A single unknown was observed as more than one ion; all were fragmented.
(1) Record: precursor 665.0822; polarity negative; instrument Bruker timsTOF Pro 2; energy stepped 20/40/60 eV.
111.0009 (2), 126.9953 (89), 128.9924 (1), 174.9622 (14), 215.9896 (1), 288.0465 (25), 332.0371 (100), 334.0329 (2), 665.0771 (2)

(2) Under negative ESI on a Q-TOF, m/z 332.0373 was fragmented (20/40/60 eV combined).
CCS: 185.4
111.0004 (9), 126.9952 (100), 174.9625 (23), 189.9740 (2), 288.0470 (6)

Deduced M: 333.0447 from 665.0822 as [2M-H]-, 333.0446 from 332.0373 as [M-H]-.
Q: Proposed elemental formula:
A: C13H16ClNO5S
Q: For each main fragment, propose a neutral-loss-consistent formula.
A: from the [2M-H]- precursor, 332.0371 C13H15ClNO5S-, 288.0465 C12H15ClNO3S-, 174.9622 C6H4ClO2S-, 126.9953 C6H4ClO-
Q: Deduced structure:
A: CC1CCC(O)CN1S(=O)(=O)c1ccc(C(=O)O)c(Cl)c1
